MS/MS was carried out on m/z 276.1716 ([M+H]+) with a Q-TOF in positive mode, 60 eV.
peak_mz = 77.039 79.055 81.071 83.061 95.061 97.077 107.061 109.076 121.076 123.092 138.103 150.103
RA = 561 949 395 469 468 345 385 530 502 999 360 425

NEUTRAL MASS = 275.1634
PRECURSOR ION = C15H22N3O2+
FRAGMENTS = 123.092 C7H11N2+; 79.055 C6H7+; 77.039 C6H5+
FORMULA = C15H21N3O2
GROUPS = amide; imidazole
SMILES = Cn1ccnc1C1OCCC1NC(=O)C1CC1C1CC1
